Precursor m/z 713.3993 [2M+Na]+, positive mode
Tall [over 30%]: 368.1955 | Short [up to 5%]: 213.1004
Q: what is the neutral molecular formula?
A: C19H27N3O3
Q: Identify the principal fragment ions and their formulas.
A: 368.1955 C19H27N3NaO3+
Q: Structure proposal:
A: O=C(NCCOC1CCCC1)N1CC2CC(C1)c1cccc(=O)n1C2
Q: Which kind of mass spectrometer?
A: Bruker timsTOF Pro 2
Q: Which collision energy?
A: 60 eV
Q: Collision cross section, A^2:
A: 267.2
